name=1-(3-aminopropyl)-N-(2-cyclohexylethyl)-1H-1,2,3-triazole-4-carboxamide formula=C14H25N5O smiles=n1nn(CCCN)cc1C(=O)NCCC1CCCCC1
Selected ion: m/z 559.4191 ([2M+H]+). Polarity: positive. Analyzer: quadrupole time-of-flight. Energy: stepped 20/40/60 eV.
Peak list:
mz = np.array([97.0772, 125.0717, 126.0689, 252.2088, 280.2135])
y = np.array([6, 20, 3, 21, 100])
CCS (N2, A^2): 244.1
